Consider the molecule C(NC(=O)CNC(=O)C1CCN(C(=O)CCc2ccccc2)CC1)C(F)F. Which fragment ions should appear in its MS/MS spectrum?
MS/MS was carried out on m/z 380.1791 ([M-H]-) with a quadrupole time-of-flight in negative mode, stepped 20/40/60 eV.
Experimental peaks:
97.0413	11
117.0467	13
127.0878	5
148.0767	2
167.0829	2
208.1087	7
228.1149	3
259.1456	6
299.1412	9
340.1672	17
360.1734	100
380.1803	44
CCS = 197.6
